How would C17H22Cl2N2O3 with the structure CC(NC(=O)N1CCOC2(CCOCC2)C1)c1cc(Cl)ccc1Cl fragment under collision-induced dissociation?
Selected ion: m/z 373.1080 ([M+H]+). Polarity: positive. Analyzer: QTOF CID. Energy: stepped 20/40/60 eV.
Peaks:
79.0553:4[C6H7+] 97.0660:31[C6H9O+] 101.0396:4[C8H5+] 102.0473:9[C8H6+] 128.1079:2[C7H14NO+] 137.0162:15[C8H6Cl+] 140.1079:3[C8H14NO+] 158.1182:100[C8H16NO2+] 172.9927:24[C8H7Cl2+] 201.1245:7[C9H17N2O3+] 373.1086:87[C17H23Cl2N2O3+]
CCS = 185.4
